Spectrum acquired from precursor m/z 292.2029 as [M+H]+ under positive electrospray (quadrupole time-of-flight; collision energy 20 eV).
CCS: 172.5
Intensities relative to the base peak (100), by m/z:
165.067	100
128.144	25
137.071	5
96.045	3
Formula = C16H25N3O2
Groups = amide, pyrimidine
Smiles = Cc1nc(C)c(CC(=O)N(CCC(C)C)C2CC2)c(=O)[nH]1
Name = N-cyclopropyl-2-(2,4-dimethyl-6-oxo-1,6-dihydropyrimidin-5-yl)-N-(3-methylbutyl)acetamide
